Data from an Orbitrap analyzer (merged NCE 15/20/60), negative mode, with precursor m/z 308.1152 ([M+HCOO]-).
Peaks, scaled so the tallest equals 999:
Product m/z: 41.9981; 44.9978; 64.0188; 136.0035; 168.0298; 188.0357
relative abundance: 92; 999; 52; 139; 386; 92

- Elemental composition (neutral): C11H18FNO5
- Structure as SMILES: O=C(CC(NC(=O)OC(C)(C)C)C(=O)CF)OC
- Exam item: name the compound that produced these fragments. Boc-D-FMK
